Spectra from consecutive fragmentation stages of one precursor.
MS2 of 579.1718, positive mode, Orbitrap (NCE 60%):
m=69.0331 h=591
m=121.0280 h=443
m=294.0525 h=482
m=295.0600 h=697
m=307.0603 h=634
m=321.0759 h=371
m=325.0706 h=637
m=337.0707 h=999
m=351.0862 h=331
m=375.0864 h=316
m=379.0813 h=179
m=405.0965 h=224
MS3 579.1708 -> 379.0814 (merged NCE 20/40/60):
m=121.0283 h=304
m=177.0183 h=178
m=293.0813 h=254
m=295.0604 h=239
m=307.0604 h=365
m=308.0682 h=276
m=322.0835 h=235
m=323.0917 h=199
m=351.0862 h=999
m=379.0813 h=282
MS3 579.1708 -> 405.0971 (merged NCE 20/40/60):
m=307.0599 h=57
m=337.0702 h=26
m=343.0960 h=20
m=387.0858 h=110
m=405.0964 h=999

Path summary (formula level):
C27H31O14+ -(C6H16O7)-> C21H15O7+
C27H31O14+ -(C4H14O7)-> C23H17O7+
adduct: [M+H]+
formula: C27H30O14
smiles: CC1OC(c2c(O)c(C3OC(CO)C(O)C(O)C3O)c3oc(-c4ccc(O)cc4)cc(=O)c3c2O)C(O)C(O)C1O
name: Isoviolanthin
reported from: Angiopteris evecta
